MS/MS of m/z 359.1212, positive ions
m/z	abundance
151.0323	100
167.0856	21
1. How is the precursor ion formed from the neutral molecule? [M+H]+
2. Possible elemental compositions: C22H18N2OS (-0.2 ppm), C12H23ClN2O8 (-1.0 ppm), C8H19ClF4N6O3 (-1.1 ppm), C11H15FN8O5 (-2.8 ppm), C9H14F4N8O3 (+4.0 ppm); 53 CHNOPSFCl formulas within 5 ppm
3. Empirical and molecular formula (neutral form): C22H18N2OS
4. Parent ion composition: C22H19N2OS+
5. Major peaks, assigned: 167.0856 C13H11+; 151.0323 C7H7N2S+
6. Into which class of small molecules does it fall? Diphenylmethanes
7. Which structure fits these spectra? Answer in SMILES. O=C(CC(c1ccccc1)c1ccccc1)Nc1nc2ccccc2s1
8. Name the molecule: IGS-1.76
9. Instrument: Orbitrap ID-X
10. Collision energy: NCE 30%
